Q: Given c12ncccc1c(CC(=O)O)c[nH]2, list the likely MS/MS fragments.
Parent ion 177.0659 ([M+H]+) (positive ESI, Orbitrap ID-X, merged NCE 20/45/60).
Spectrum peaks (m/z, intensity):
tall (> 30 %):
131.060 177.066
medium (5–30 %):
104.049 132.068
short (≤ 5 %):
118.052 122.060 133.076
